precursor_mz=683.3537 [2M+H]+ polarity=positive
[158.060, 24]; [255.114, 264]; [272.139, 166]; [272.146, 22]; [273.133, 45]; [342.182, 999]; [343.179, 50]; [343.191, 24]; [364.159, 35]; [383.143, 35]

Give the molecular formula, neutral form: C19H23N3O3
Best-matching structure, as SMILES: c1ccc2c(C(=O)N3CCCC(NC(=O)C(C)C)C3)cc(O)nc2c1
MS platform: Bruker timsTOF Pro 2
Collision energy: stepped 20/40/60 eV
CCS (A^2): 257.0
